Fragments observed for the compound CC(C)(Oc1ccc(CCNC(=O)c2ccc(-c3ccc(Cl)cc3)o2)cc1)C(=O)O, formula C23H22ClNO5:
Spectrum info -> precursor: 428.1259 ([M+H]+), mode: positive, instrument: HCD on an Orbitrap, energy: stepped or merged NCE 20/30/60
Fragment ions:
121.0645[100] <C8H9O+>,205.0050[79] <C11H6ClO2+>,149.0150[55] <C9H6Cl+>,382.1205[42] <C22H21ClNO3+>,161.0960[35] <C11H13O+>,342.0890[32] <C19H17ClNO3+>,93.0695[15] <C7H9+>,103.0538[10] <C8H7+>
